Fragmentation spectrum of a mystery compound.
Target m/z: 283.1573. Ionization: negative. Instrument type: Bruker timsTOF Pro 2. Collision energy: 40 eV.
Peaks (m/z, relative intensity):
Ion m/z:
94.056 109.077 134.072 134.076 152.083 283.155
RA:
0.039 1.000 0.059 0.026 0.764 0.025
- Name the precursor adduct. [M-H]-
- Predicted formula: C16H20N4O
- Groups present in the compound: amide, primary amine, benzene ring, imidazole
- Identify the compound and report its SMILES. CC(C)c1nc(C(=O)NC2Cc3ccccc3C2N)c[nH]1
